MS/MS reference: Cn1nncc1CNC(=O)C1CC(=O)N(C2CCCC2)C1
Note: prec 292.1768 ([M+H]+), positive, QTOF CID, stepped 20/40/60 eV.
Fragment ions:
(292.1773,100%) "C14H22N5O2+"
(224.1149,43%) "C9H14N5O2+"
(209.1284,4%) "C11H17N2O2+"
(195.0884,10%) "C8H11N4O2+"
(167.0844,37%)
(139.0870,3%) "C7H11N2O+"
(113.0828,4%) "C4H9N4+"
(113.0720,5%) "C5H9N2O+"
(112.0402,6%) "C5H6NO2+"
(98.0971,47%) "C6H12N+"
(96.0562,6%) "C4H6N3+"
(86.0612,7%) "C4H8NO+"
(85.0768,7%) "C4H9N2+"
(84.0562,5%) "C3H6N3+"
(84.0451,12%) "C4H6NO+"
(68.0503,18%) "C4H6N+"
CCS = 169.0
